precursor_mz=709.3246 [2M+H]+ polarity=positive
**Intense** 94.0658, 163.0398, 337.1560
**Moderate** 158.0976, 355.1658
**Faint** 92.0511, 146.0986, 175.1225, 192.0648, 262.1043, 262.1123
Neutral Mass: 354.1580
Formula: C20H22N2O4
Fragments: 337.1560 C20H21N2O3+, 163.0398 C9H7O3+, 94.0658 C6H8N+
Groups: amide; alcohol; benzene ring; pyridine; piperidine
Smiles: O=C(c1ccc2c(c1)OCCO2)N1CCC(O)(Cc2ccncc2)CC1
Instrument: Bruker timsTOF Pro 2
Collision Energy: 60 eV
Ccs: 271.0
